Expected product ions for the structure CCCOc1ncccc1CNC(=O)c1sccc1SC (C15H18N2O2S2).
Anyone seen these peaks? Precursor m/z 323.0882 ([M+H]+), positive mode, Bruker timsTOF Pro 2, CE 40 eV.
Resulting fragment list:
- above 30% of base peak: 156.9780	108.0448
- 5-30%: 128.9832	85.0111	80.0501
- below 5%: 141.9546
